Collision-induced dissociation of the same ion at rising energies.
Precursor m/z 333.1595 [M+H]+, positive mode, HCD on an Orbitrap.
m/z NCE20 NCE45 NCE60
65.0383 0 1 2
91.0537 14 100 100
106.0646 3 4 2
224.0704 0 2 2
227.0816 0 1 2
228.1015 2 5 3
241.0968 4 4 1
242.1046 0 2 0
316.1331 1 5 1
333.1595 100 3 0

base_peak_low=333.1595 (C21H21N2O2+); base_peak_high=91.0537 (C7H7+)
Question: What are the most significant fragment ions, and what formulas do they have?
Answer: 91.0537 C7H7+
Question: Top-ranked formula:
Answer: C21H20N2O2
Question: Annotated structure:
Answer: CC(=NCc1ccccc1)c1c(O)c2cccc3c2n(c1=O)CCC3
